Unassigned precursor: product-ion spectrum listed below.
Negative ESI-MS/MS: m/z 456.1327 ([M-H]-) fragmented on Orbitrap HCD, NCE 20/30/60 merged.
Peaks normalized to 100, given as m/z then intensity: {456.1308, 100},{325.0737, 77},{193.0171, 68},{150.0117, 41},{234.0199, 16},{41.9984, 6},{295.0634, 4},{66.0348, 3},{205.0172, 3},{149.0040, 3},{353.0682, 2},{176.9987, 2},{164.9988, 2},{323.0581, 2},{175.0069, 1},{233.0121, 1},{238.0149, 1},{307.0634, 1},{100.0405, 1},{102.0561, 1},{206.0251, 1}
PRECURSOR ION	C23H23ClN3O5-
FORMULA	C23H24ClN3O5
CLASS	Indolecarboxylic acids and derivatives
SMILES	O=C(NC(Cc1ccccc1)C(O)C(=O)N1CC(O)C(O)C1)c1cc2cc(Cl)ccc2[nH]1
NAME	Ingliforib
